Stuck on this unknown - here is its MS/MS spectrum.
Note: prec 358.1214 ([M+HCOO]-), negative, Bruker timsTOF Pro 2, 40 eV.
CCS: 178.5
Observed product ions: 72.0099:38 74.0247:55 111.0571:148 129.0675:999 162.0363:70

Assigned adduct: [M+HCOO]-. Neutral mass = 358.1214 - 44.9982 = 313.1232 Da.
Mass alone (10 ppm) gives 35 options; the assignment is C14H17F2N3O3, error -1.9 ppm, RDBE 7.
So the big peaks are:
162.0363 C9H5FNO-, loss of C6H13FN2O4
129.0675 C5H9N2O2-, loss of C10H9F2NO3
74.0247 C2H4NO2-, loss of C13H14F2N2O3
72.0099 C2H2NO2-, loss of C13H16F2N2O3
Substructure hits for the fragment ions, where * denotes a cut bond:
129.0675 *N1CCOC(C(N)=O)C1
74.0247 *OC(*)C(N)=O
72.0099 *OC(*)C(N)=O
Record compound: N4-[1-(2,3-difluorophenyl)ethyl]morpholine-2,4-dicarboxamide [C14H17F2N3O3] CC(NC(=O)N1CCOC(C(N)=O)C1)c1cccc(F)c1F
